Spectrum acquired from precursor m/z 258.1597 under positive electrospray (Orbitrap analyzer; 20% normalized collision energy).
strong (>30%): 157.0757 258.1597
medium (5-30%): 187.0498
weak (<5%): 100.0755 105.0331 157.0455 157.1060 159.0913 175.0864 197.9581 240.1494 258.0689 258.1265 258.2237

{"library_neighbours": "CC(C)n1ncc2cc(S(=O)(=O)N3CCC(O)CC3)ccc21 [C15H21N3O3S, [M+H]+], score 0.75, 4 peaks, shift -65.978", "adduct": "[M+H]+", "formula": "C15H19N3O", "smiles": "OC1CCN(Cc2ccn(-c3ccccc3)n2)CC1"}
